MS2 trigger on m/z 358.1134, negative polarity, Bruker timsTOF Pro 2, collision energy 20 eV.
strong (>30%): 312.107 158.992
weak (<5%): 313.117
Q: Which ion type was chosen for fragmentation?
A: [M+HCOO]-
Q: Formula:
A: C15H20FNO3S
Q: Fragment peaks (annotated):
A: 313.117 C15H20FNO3S-, 312.107 C15H19FNO3S-, 158.992 C6H4FO2S-
Q: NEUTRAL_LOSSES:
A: CH2O2 (formic acid from the adduct) to 312.107
Q: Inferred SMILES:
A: c1ccc(S(=O)(=O)CCCNC(=O)C2CCCC2)cc1F
